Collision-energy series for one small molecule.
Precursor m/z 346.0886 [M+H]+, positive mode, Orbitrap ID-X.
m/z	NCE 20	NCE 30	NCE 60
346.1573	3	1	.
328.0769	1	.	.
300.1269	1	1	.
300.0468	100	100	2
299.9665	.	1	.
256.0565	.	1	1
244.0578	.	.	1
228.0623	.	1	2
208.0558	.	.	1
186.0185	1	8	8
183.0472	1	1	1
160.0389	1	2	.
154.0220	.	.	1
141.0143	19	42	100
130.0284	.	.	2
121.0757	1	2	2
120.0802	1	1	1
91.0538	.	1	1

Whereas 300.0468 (C16H8F2NO3+) is the most intense fragment under gentle conditions, 141.0143 (C7H3F2O+) prevails under harsh ones.
Q: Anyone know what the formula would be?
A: C18H13F2NO4
Q: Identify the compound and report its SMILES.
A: CCOC(=O)c1oc2ccccc2c1NC(=O)c1c(F)cccc1F
